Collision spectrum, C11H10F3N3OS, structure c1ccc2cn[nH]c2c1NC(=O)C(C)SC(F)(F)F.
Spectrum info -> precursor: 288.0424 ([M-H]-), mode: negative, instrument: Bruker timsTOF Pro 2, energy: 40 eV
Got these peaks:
≤ 5 %: [158.0357 [C8H4N3O-]]
5–30 %: [132.0566 [C7H6N3-], 156.0564 [C9H6N3-]]
> 30 %: [100.9679 [CF3S-], 184.0521]
